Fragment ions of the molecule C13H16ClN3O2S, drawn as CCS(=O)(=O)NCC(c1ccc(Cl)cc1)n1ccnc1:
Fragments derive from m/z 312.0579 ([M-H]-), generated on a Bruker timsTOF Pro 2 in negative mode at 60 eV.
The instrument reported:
67.030 0.059 = C3H3N2-; 78.975 0.052 = HNO2S-; 79.981 0.155 = H2NO2S-; 108.014 0.088 = C2H6NO2S-; 111.000 1.000 = C6H4Cl-; 115.039 0.062; 115.045 0.091; 155.061 0.152 = C10H7N2-
